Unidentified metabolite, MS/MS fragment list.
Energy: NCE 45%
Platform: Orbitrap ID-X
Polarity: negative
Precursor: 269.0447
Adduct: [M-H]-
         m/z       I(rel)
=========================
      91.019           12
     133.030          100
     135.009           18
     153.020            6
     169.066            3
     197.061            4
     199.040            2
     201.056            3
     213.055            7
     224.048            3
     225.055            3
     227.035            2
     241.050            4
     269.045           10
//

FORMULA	C15H10O5
GROUPS	phenol; benzene ring
SMILES	c12ccc(O)cc1oc(-c1ccc(O)c(O)c1)cc2=O
NAME	7,3',4'-Trihydroxyflavone
MAIN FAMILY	Fabaceae
